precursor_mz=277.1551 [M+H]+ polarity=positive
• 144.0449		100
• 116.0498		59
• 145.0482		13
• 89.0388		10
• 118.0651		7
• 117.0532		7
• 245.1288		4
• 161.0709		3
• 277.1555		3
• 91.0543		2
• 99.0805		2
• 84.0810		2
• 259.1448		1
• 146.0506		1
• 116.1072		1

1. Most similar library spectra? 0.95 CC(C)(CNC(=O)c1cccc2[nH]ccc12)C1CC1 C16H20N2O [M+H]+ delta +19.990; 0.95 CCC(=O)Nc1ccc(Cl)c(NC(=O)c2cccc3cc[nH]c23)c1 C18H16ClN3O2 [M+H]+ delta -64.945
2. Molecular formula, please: C15H20N2O3
3. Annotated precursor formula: C15H21N2O3+
4. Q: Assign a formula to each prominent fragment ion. 245.1288 C14H17N2O2+; 161.0709 C9H9N2O+; 144.0449 C9H6NO+; 118.0651 C8H8N+; 116.0498 C8H6N+
5. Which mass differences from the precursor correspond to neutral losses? CH4O (methanol) to 245.1288
6. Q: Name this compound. N-(4-hydroxy-1-methoxy-2-methylbutan-2-yl)-1H-indole-5-carboxamide
7. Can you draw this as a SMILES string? COCC(C)(CCO)NC(=O)c1ccc2[nH]ccc2c1
8. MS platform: Bruker timsTOF Pro 2
9. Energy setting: stepped 20/40/60 eV
10. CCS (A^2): 164.9
